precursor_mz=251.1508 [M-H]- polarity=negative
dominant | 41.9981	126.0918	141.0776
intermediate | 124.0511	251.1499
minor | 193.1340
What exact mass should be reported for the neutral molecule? 252.1586
Formula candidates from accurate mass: C7H21ClN8 (+1.2 ppm), C12H20N4O2 (-2.2 ppm), C11H24O6 (+3.1 ppm)
Neutral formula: C12H20N4O2
Are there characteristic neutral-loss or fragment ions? 41.9981 = cyanate
What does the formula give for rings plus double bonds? 5
What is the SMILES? O=C(NCCCc1n[nH]c(=O)[nH]1)C1CCCCC1
Instrument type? Orbitrap ID-X
Collision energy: NCE 45
